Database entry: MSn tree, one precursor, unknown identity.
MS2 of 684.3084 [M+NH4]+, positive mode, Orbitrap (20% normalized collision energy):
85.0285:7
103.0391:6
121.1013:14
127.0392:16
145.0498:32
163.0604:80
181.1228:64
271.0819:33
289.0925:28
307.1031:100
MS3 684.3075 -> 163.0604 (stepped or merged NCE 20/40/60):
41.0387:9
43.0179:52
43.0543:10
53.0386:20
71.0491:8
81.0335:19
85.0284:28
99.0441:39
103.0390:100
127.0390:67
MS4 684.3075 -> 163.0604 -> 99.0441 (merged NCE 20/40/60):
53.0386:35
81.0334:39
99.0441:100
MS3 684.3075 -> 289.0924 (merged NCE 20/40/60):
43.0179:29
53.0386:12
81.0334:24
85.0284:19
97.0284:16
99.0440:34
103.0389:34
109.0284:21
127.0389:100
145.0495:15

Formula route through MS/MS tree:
C29H50NO17+ -(C23H39NO12)-> C6H11O5+ -(CH4O3)-> C5H7O2+
C29H50NO17+ -(C17H33NO9)-> C12H17O8+
Formula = C29H46O17
Class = Lipids and lipid-like molecules > Saccharolipids
Smiles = C=CC(C)(CCC=C(C)C(=O)OC)OC1OC(COC(=O)CC(C)(O)CC(=O)O)C(OC2OC(CO)C(O)C(O)C2O)C(O)C1O
